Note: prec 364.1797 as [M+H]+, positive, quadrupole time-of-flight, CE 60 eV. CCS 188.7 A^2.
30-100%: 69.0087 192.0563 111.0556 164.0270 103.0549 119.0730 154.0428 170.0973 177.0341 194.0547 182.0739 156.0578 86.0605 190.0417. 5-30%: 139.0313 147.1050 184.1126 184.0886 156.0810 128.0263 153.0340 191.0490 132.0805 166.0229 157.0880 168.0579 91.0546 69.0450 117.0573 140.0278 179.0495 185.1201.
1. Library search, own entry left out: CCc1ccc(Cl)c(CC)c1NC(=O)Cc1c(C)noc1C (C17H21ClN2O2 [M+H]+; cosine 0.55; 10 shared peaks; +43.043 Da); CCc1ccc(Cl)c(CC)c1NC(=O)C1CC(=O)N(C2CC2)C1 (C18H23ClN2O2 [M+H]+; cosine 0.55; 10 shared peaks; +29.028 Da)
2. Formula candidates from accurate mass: C19H26ClN3O2 (+2.9 ppm), C25H21N3 (-3.1 ppm), C14H26FN5O3S (-4.4 ppm), C11H27F2N5O4S (-7.6 ppm); 54 CHNOPSFCl formulas within 10 ppm
3. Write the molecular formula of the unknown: C19H26ClN3O2
4. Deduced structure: CCc1ccc(Cl)c(CC)c1NC(=O)CCCc1nc(C(C)C)no1
